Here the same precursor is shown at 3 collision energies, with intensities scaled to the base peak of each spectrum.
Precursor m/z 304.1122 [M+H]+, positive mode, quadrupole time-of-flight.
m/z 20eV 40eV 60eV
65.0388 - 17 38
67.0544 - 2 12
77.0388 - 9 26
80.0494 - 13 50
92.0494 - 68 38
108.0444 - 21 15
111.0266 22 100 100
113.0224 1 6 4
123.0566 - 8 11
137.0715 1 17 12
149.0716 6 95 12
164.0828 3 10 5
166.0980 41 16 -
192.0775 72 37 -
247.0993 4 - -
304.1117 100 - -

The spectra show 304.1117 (C15H18N3O2S+) as the strongest signal at low energy, with 111.0266 (C6H7S+) taking its place at high energy.
Fragments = 192.0775 C9H10N3O2+, 166.0980 C8H12N3O+, 149.0716 C8H9N2O+, 137.0715 C7H9N2O+, 123.0566 C6H7N2O+, 111.0266 C6H7S+, 108.0444 C6H6NO+, 92.0494 C6H6N+
Formula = C15H17N3O2S
Smiles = CC(C(=O)N1CCc2c(ncn(C)c2=O)C1)c1cccs1
